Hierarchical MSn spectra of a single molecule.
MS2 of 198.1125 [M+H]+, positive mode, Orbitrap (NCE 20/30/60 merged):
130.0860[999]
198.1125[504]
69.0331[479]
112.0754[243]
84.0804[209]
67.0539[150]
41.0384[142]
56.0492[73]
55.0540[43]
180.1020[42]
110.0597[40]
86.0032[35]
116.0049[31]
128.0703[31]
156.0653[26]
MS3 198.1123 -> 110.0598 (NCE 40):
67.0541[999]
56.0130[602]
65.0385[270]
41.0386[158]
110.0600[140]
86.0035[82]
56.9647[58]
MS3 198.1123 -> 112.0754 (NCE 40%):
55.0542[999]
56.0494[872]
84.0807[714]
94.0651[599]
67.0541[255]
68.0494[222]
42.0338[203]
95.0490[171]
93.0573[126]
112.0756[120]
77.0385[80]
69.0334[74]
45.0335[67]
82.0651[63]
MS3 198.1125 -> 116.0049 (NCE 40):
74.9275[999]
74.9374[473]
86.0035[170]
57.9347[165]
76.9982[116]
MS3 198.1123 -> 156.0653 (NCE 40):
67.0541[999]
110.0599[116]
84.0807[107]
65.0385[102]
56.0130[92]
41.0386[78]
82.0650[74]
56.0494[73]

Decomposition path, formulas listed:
C10H16NO3+ -(C4H8O2)-> C6H8NO+
C10H16NO3+ -(C4H6O2)-> C6H10NO+
C10H16NO3+ -(C3H6)-> C7H10NO3+
Q: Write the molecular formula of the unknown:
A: C10H15NO3
Q: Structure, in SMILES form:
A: O=C(O)C1CCN(C(=O)C2CC2)CC1
